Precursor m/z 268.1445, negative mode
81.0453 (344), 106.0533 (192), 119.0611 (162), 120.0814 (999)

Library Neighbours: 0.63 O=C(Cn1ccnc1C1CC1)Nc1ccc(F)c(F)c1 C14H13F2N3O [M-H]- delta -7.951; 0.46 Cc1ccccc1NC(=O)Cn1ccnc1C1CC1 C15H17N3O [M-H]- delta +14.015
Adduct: [M-H]-
Candidate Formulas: C8H23N5O3S (-1.4 ppm), C9H16FN9 (+1.9 ppm), C16H19N3O (-3.8 ppm), C10H24ClN3O3 (+4.3 ppm), C9H24N3O4P (+5.0 ppm); 7 CHNOPSFCl formulas within 5 ppm
Formula: C16H19N3O
Groups: amide; benzene ring; imidazole
Smiles: Cc1cc(NC(=O)C2CC2c2cncn2C)ccc1C
Instrument: Orbitrap ID-X
Collision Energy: NCE 60%
